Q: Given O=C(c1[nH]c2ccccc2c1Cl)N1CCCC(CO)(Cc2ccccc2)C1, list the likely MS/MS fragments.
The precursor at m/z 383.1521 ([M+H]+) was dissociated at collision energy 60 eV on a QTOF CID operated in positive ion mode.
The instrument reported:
strong (>30%): 91.055 [C7H7+] 150.011 [C8H5ClN+] 178.006 [C9H5ClNO+] 96.081 [C6H10N+] 123.000 105.070 [C8H9+] 188.144 [C13H18N+] 129.070 [C10H9+]
Collision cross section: 190.2
